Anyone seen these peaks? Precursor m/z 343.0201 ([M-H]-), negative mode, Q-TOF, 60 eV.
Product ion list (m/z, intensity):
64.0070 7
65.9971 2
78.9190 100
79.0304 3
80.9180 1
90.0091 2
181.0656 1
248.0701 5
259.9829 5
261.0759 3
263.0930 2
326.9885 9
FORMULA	C15H13BrN4O
GROUPS	benzene ring, pyrazole, pyrimidine, aryl bromide
SMILES	Cc1ccc(C=Cc2nc3c(cnn3C)c(=O)[nH]2)cc1Br
